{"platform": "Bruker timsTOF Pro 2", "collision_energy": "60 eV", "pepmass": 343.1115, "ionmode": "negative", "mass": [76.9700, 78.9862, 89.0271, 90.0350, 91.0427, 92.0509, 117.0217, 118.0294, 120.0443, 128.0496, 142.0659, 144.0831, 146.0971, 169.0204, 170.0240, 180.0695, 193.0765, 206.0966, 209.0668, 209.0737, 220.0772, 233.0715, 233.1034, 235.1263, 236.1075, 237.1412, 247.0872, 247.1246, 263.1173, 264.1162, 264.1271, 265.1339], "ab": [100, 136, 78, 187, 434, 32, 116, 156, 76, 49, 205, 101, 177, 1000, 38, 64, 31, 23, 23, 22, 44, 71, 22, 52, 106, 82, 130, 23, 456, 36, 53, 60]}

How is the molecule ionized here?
[M-H]-
Formula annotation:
C18H20N2O3S
Propose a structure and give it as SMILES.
c1ccc(C(=O)N2CCC(C)c3ccccc32)cc1NS(C)(=O)=O
